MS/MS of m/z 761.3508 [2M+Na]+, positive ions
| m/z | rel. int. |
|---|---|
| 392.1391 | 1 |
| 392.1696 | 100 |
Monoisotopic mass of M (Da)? 369.1801. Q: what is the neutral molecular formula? C19H23N5O3. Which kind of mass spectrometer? Bruker timsTOF Pro 2. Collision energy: 60 eV. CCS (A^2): 257.6.
